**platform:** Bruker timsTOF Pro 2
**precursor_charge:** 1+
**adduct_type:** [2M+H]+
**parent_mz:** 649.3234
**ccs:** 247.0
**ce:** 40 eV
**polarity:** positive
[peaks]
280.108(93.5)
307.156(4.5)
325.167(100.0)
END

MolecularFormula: C18H20N4O2
Determine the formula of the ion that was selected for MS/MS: C36H41N8O4+
Product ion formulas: 325.167 C18H21N4O2+, 307.156 C18H19N4O+, 280.108 C16H14N3O2+
Structure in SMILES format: C(=O)(Nc1cc(C(=O)NCC)ccc1C)c1ccnc(C2CC2)n1
